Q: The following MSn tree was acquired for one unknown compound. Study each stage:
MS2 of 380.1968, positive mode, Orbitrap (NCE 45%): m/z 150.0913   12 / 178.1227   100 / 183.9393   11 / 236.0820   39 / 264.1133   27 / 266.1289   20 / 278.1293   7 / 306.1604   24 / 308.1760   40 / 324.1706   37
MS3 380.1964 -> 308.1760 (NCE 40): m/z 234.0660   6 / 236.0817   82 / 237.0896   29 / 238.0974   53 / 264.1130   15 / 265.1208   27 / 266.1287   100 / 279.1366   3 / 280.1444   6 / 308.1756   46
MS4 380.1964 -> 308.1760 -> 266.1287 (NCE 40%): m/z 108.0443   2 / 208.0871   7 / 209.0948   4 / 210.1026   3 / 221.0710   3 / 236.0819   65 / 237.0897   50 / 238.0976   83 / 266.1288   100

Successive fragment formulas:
C22H26N3O3+ -(C3H4O2)-> C19H22N3O+ -(C3H6)-> C16H16N3O+
Adduct	[M+H]+
Formula	C22H25N3O3
Smiles	CCCN(c1ccc(OCC)cc1)c1nc(C(=O)OCC)nc2ccccc12
